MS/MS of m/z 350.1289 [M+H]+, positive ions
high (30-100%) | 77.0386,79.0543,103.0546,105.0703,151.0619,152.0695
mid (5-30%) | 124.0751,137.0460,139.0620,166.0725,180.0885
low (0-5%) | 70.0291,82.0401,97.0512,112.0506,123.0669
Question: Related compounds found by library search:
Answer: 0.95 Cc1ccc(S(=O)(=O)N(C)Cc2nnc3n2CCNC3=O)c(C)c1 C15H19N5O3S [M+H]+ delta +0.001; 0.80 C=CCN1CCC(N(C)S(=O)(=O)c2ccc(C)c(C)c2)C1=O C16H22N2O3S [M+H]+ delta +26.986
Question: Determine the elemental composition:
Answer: C15H19N5O3S
Question: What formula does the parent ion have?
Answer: C15H20N5O3S+
Question: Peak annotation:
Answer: 151.0619 C6H7N4O+; 105.0703 C8H9+; 103.0546 C8H7+; 79.0543 C6H7+; 77.0386 C6H5+
Question: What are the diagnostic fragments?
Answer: 77.0386 = phenyl
Question: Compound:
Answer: 2-ethyl-N-methyl-N-({8-oxo-5H,6H,7H,8H-[1,2,4]triazolo[4,3-a]pyrazin-3-yl}methyl)benzene-1-sulfonamide
Question: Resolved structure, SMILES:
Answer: c1(S(=O)(=O)N(C)Cc2nnc3n2CCNC3=O)ccccc1CC
Question: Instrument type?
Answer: Bruker timsTOF Pro 2
Question: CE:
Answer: 60 eV
Question: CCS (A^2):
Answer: 178.3
